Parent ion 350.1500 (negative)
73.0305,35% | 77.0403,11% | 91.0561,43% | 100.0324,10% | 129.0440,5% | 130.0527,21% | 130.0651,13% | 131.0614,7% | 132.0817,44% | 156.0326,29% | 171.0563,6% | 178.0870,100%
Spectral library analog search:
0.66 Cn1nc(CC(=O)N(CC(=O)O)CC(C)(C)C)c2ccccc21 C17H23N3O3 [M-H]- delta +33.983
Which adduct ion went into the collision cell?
[M-H]-
Formula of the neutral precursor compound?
C20H21N3O3
Interpreted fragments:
178.0870 C10H12NO2-; 132.0817 C9H10N-; 91.0561 C7H7-
Putative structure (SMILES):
CC(C(=O)O)N(Cc1ccccc1)C(=O)Cc1nn(C)c2ccccc12
Instrument:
Bruker timsTOF Pro 2
CE:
60 eV
CCS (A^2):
188.9
